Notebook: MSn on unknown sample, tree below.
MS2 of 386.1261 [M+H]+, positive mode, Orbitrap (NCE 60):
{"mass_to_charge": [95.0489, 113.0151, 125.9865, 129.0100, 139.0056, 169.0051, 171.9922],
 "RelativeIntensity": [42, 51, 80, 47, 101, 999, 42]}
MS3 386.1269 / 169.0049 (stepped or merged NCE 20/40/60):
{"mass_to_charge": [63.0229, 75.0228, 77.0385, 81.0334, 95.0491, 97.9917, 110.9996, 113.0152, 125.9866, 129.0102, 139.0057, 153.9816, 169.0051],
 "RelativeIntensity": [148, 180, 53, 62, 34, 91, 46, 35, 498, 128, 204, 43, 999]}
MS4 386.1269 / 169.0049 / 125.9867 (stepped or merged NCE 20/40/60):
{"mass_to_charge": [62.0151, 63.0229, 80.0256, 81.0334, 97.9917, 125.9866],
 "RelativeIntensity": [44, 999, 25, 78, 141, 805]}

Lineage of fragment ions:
C20H21ClN3O3+, minus C12H15N3O gives C8H6ClO2+, minus C2H3O gives C6H3ClO+
1. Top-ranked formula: C20H20ClN3O3
2. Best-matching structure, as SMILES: CC(C)N(Cc1nc(-c2ccccc2)no1)C(=O)c1cc(Cl)ccc1OC
